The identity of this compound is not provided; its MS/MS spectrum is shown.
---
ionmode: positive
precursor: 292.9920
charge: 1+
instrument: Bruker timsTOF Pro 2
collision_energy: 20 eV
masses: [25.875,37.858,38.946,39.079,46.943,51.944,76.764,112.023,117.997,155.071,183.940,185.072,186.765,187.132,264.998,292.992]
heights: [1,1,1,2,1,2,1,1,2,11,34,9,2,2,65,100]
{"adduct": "[M+H-NH3]+", "neutral_mass": "309.0113", "precursor_ion": "C12H10BrN2O2+", "fragments": "264.998 C11H10BrN2O+; 185.072 C11H9N2O+; 183.940 C6H3BrNO+", "neutral_losses": "CO (carbon monoxide) to 264.998", "formula": "C12H12BrN3O2", "rdbe": "8", "groups": "amide; pyridine; pyrrolidine; aryl bromide", "smiles": "NC(=O)C12CC(CN1C(=O)c1ccc(Br)cn1)C2"}
